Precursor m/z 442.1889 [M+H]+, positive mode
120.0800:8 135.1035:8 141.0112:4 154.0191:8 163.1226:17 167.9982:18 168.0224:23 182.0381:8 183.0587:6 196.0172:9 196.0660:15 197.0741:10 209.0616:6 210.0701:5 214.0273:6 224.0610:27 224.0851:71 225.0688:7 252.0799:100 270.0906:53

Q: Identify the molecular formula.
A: C22H27N5O3S
Q: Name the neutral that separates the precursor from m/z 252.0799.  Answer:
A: C11H14N2O
Q: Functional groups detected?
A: amide; lactam; aniline nitrogen; thioether; benzene ring; piperazine
Q: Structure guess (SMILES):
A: c1(=O)c2c(cnn1CC(=O)N1CCN(c3ccccc3)CC1)SCC(=O)N2CC(C)C
Q: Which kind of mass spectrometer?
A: Orbitrap ID-X
Q: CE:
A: NCE 60
